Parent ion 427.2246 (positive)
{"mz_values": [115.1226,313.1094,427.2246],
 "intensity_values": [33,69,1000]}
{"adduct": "[M+H]+", "neutral_mass": "426.2180", "candidate_formulas": "C19H31ClF4N4 (0.0 ppm), C22H27FN6O2 (-1.5 ppm), C15H32F2N8S2 (+3.2 ppm), C16H33Cl2FN8 (-3.8 ppm), C22H32F2N2O2S (+4.9 ppm); 55 CHNOPSFCl formulas within 5 ppm", "formula": "C22H27FN6O2", "fragments": "313.1094 C16H14FN4O2+; 115.1226 C6H15N2+", "smiles": "CCN1CCN(CCNC(=O)Cn2c(=O)n(-c3ccc(F)cc3)c3ncccc32)CC1", "name": "N-[2-(4-ETHYLPIPERAZIN-1-YL)ETHYL]-2-[3-(4-FLUOROPHENYL)-2-OXO-1H,2H,3H-IMIDAZO[4,5-B]PYRIDIN-1-YL]ACETAMIDE", "instrument": "Orbitrap ID-X", "collision_energy": "20% (normalized)"}
